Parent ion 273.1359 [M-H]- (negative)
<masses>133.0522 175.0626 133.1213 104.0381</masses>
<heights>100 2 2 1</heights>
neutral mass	274.1430
formula	C14H18N4O2
fragments	133.0522 C6H5N4-
smiles	O=C(CC1(O)CCCCC1)Nc1ccc2[nH]nnc2c1
instrument	Bruker timsTOF Pro 2
collision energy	40 eV
ccs	168.8
